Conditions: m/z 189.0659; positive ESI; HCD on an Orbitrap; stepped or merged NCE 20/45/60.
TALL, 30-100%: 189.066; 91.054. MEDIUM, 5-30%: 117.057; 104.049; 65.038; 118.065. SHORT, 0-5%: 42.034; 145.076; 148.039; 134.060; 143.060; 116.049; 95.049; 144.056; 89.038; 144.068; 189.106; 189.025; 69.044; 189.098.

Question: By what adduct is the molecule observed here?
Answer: [M+H]+
Question: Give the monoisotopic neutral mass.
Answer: 188.0586
Question: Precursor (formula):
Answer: C10H9N2O2+
Question: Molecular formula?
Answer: C10H8N2O2
Question: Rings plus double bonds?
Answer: 8
Question: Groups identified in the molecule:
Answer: carboxylic acid, benzene ring, imidazole
Question: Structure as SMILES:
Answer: O=C(O)c1ccc(-n2ccnc2)cc1
Question: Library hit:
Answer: 4-(1H-Imidazol-1-yl)benzoic acid
